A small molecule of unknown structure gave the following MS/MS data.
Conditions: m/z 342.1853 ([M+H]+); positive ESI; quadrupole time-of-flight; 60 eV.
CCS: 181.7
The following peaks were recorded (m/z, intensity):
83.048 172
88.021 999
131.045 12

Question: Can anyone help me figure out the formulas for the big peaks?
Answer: 88.021 C3H6NS+, 83.048 C5H7O+
Question: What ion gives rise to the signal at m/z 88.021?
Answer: C3H6NS+
Question: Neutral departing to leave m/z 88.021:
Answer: C13H22N2O3
Question: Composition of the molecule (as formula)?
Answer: C16H27N3O3S
Question: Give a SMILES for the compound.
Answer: CCN(CC(=O)NC(C)C)C(=O)C1CSCN1C(=O)C1CCC1
Question: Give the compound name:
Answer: 2-[1-(3-cyclobutanecarbonyl-1,3-thiazolidin-4-yl)-N-ethylformamido]-N-(propan-2-yl)acetamide
